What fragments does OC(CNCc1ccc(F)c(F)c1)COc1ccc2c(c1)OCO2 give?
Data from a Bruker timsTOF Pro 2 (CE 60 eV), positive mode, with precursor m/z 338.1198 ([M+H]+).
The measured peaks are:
**Major** 127.036 [C7H5F2+]
**Moderate** 101.020; 107.029 [C7H4F+]
**Minor** 137.024 [C7H5O3+]; 138.031 [C7H6O3+]; 77.039 [C6H5+]
